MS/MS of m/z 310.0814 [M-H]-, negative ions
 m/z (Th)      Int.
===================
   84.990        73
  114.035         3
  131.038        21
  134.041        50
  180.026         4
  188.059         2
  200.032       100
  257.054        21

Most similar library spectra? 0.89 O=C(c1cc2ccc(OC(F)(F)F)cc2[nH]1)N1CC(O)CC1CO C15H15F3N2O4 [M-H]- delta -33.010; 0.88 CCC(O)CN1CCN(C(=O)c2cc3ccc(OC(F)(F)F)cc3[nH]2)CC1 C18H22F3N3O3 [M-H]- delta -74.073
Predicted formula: C14H12F3N3O2
Top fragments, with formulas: 257.054 C11H8F3N2O2-; 200.032 C9H5F3NO-; 180.026 C9H4F2NO-; 131.038 C8H5NO-; 84.990 CF3O-
What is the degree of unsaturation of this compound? 9
Write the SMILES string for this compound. CN(CCC#N)C(=O)c1cc2ccc(OC(F)(F)F)cc2[nH]1
Instrument: Bruker timsTOF Pro 2
CE: 40 eV
Collision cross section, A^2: 165.4
